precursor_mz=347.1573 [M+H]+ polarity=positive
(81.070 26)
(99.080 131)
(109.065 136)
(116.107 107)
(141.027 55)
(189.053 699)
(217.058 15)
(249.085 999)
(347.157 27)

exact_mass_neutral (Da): 346.1504
Which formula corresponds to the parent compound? C16H21F3N2O3
Q: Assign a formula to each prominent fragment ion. 249.085 C10H12F3N2O2+; 189.053 C9H8F3O+; 116.107 C6H14NO+; 109.065 C7H9O+; 99.080 C6H11O+
Substructures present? methoxy; urea; benzene ring; trifluoromethyl
Structure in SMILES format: C1(C)(NC(=O)NC(c2ccc(OC)cc2)C(F)(F)F)CCOCC1
Compound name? 1-(4-methyloxan-4-yl)-3-[2,2,2-trifluoro-1-(4-methoxyphenyl)ethyl]urea
Instrument: Bruker timsTOF Pro 2
CE: 20 eV
CCS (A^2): 173.1
